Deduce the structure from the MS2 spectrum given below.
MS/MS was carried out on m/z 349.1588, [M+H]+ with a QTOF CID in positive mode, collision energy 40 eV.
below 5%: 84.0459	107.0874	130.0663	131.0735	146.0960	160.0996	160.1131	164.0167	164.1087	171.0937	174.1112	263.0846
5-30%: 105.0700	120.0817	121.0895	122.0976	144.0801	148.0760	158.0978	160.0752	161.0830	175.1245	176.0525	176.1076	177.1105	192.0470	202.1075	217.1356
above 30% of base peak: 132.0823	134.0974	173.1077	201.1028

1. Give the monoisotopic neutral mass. 348.1508
2. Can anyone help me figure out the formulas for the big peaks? 201.1028 C12H13N2O+, 173.1077 C11H13N2+, 134.0974 C9H12N+
3. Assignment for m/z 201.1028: C12H13N2O+
4. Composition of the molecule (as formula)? C18H24N2O3S
5. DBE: 8
6. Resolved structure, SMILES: Cc1cccc(N(CCC#N)C(=O)CS(=O)(=O)C2CCCC2)c1C
7. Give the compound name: N-(2-cyanoethyl)-2-(cyclopentanesulfonyl)-N-(2,3-dimethylphenyl)acetamide
